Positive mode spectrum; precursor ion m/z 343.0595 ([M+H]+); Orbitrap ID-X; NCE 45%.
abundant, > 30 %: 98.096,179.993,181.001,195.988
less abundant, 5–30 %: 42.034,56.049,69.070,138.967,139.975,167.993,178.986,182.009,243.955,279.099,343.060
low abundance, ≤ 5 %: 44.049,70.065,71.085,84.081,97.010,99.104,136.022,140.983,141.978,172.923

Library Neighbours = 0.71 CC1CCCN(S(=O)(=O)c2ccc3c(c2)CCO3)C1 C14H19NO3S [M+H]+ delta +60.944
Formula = C14H18N2O2S3
Fragments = 243.955 C8H6NO2S3+, 195.988 C8H6NOS2+, 182.009 C8H8NS2+, 181.001 C8H7NS2+, 179.993 C8H6NS2+, 167.993 C7H6NS2+, 98.096 C6H12N+, 56.049 C3H6N+
Groups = sulfonamide; piperidine; thiophene; thiazole
Smiles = Cc1nc(-c2ccc(S(=O)(=O)N3CCC(C)CC3)s2)cs1
